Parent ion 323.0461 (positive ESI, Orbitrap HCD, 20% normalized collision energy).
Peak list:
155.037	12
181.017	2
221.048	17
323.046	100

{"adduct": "[M+H]+", "formula": "C14H12Cl2N4O", "fragments": "221.048 C11H10ClN2O+, 155.037 C7H8ClN2+", "rdbe": "10", "smiles": "Clc1ccc2oc(N3CC(Cn4cc(Cl)cn4)C3)nc2c1"}
